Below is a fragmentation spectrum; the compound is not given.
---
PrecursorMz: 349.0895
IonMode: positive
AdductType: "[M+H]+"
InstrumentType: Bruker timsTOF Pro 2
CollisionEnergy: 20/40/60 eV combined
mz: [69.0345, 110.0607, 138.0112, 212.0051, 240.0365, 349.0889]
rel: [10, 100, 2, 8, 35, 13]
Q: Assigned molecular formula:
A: C16H17ClN4OS
Q: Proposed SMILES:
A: CCn1c(SCc2nc(C)oc2C)nnc1-c1cccc(Cl)c1
